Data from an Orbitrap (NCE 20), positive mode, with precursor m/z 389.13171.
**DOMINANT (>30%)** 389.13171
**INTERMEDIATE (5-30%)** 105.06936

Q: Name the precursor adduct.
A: [M+H]+
Q: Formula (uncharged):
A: C23H20N2O2S
Q: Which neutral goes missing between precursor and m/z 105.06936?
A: C15H12N2O2S
Q: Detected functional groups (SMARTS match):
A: phenol, benzene ring, thiazole
Q: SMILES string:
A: Oc1ccc(-c2csc(=Nc3ccccc3)n2CCc2ccccc2)c(O)c1
